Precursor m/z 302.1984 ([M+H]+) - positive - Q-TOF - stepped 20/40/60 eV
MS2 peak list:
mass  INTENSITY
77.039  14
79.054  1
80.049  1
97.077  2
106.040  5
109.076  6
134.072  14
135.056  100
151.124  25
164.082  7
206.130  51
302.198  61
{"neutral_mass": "301.1903", "precursor_ion": "C16H24N5O+", "fragments": "206.130 C11H16N3O+; 151.124 C9H15N2+; 135.056 C7H7N2O+", "formula": "C16H23N5O", "rdbe": "8", "groups": "amide, pyrazole", "name": "5-cyclopropyl-N-[3-(3,5-dimethyl-1H-pyrazol-1-yl)-2-methylpropyl]-1H-pyrazole-3-carboxamide", "smiles": "Cc1cc(C)n(CC(C)CNC(=O)c2cc(C3CC3)[nH]n2)n1"}
